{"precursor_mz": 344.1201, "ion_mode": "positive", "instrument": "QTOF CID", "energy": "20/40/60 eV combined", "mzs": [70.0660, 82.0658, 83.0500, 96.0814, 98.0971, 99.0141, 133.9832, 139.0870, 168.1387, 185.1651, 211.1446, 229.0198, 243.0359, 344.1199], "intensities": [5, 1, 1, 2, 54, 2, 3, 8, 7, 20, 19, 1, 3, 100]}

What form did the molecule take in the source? [M+H]+. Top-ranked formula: C15H22ClN3O2S. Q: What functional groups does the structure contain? tertiary amine, urea, piperidine, thiophene, aryl chloride. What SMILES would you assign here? O=C(Nc1ccsc1Cl)NC1CCN(CC2CCOC2)CC1. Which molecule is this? 3-(2-chlorothiophen-3-yl)-1-{1-[(oxolan-3-yl)methyl]piperidin-4-yl}urea.
